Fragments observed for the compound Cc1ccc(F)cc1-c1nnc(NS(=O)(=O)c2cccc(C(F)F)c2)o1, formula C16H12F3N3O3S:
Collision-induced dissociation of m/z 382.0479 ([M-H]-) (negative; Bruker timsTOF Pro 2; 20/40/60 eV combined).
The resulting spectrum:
382.048 <999>(C16H11F3N3O3S-)  231.005 <934>  190.998 <313>(C7H5F2O2S-)
127.036 <216>  210.998 <93>  107.030 <57>(C7H4F-)
147.036 <27>(C8H4FN2-)  87.973 <21>
Ion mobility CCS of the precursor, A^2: 183.3
